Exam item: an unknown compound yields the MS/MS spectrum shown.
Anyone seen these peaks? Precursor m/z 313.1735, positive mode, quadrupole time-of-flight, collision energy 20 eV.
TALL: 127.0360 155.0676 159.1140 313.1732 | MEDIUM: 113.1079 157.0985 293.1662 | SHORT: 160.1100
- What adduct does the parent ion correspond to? [M+H]+
- Neutral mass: 312.1649
- Label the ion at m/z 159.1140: C7H15N2O2+
- Detected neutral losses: FH (hydrogen fluoride) to 293.1662
- Deduce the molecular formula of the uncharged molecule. C16H22F2N2O2
- How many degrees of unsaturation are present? 6
- Detected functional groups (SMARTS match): carboxylic acid; tertiary amine; benzene ring; piperazine; aryl fluoride
- Molecular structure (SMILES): CCC(c1ccc(F)cc1F)N1CCN(C(C)C(=O)O)CC1
- Compound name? 2-{4-[1-(2,4-difluorophenyl)propyl]piperazin-1-yl}propanoic acid
